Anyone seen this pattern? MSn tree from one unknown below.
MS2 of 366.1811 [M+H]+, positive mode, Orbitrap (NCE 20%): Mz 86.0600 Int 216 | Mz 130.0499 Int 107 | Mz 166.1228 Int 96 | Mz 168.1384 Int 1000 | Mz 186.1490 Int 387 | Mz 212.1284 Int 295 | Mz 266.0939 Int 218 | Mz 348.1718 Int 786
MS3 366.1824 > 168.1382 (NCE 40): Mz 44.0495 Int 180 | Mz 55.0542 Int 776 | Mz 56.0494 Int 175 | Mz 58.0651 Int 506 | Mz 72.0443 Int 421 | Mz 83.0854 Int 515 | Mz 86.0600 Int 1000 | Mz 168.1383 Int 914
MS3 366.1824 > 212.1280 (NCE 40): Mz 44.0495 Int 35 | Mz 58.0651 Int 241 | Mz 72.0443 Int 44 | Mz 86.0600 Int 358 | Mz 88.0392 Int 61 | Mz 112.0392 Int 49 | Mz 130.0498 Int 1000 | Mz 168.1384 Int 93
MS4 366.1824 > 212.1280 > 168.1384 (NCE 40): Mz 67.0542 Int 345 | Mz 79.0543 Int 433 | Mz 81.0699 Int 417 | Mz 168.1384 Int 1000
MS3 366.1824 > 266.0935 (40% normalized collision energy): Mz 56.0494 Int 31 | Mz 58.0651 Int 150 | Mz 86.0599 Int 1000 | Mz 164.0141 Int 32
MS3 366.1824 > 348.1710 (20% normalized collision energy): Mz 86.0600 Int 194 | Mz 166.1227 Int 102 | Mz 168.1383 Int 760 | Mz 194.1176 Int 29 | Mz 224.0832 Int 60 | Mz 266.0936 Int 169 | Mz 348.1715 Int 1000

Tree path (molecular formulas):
C18H25FN3O4+ -(C8H7FN2O3)-> C10H18NO+
C18H25FN3O4+ -(C7H7FN2O)-> C11H18NO3+ -(CO2)-> C10H18NO+
C18H25FN3O4+ -(C6H12O)-> C12H13FN3O3+
C18H25FN3O4+ -(H2O)-> C18H23FN3O3+
- MolecularFormula: C18H24FN3O4
- Can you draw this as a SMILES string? NC(=O)c1cc(NC(=O)N2CCOCC2C2CCCCC2O)ccc1F
